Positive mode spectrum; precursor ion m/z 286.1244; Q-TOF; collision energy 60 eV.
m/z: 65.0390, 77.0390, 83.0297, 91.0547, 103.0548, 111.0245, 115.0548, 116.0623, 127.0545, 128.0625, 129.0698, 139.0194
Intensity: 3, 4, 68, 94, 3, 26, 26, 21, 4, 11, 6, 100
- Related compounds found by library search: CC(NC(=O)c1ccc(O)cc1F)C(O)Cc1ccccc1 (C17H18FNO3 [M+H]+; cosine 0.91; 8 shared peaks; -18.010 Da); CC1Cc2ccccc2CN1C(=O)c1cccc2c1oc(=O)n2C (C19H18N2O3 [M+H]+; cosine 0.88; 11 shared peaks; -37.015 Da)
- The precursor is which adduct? [M+H]+
- Which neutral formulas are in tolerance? C17H16FNO2 (+2.2 ppm), C9H20FN3O4S (+4.4 ppm), C17H19NOS (-5.7 ppm), C9H21ClFN5S (-6.7 ppm); 26 CHNOPSFCl formulas within 10 ppm
- So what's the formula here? C17H16FNO2
- Key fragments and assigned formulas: 139.0194 C7H4FO2+; 129.0698 C10H9+; 128.0625 C10H8+; 116.0623 C9H8+; 115.0548 C9H7+; 111.0245 C6H4FO+; 91.0547 C7H7+; 83.0297 C5H4F+
- Identify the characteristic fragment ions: 91.0547 = benzyl/tropylium, 77.0390 = phenyl
- Which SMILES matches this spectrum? O=C(c1ccc(O)cc1F)N1CC(Cc2ccccc2)C1
